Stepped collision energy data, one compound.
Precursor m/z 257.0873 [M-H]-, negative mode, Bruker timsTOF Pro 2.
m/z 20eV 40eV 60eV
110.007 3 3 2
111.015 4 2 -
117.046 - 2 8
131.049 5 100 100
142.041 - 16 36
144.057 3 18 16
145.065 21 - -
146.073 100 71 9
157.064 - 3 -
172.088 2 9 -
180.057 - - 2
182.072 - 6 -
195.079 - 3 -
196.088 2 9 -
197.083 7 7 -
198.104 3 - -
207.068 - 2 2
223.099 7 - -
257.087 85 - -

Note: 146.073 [C8H8N3-] is the top peak at low CE, replaced by 131.049 [C7H5N3-] once the energy is high.
1. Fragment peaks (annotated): 146.073 C8H8N3-; 145.065 C8H7N3-; 144.057 C8H6N3-; 142.041 C8H4N3-; 131.049 C7H5N3-
2. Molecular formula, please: C13H14N4S
3. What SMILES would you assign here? Cc1ncsc1CN(C)c1nc2ccccc2[nH]1
